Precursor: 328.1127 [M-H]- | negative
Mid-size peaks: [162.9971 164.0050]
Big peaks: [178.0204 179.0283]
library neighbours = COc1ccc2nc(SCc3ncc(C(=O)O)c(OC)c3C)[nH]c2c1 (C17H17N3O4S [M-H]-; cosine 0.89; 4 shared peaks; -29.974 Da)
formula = C17H19N3O2S
precursor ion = C17H18N3O2S-
smiles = COc1ccc2nc(SCc3ncc(C)c(OC)c3C)[nH]c2c1
name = Ufiprazole
instrument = Orbitrap ID-X
collision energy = NCE 30%
